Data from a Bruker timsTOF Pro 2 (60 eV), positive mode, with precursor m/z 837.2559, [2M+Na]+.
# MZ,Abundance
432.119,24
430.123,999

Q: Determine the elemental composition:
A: C19H25N3O3S2
